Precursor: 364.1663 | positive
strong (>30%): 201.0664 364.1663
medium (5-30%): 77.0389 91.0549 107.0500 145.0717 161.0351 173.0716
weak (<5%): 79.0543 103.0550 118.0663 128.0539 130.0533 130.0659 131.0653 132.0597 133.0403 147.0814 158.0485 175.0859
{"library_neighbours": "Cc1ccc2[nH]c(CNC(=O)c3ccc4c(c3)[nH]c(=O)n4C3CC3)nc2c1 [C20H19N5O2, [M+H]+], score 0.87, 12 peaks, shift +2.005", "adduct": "[M+H]+", "formula": "C21H21N3O3", "groups": "amide; benzene ring; imidazole", "smiles": "O=C(c1ccc2c(c1)[nH]c(=O)n2C1CC1)N1CC(COc2ccccc2)C1", "instrument": "Bruker timsTOF Pro 2", "collision_energy": "stepped 20/40/60 eV", "ccs": "194.9"}
